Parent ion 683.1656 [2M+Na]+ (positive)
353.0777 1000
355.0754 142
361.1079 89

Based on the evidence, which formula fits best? C16H15ClN4O2
Which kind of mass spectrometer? Bruker timsTOF Pro 2
CE: 20 eV
Collision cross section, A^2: 248.6
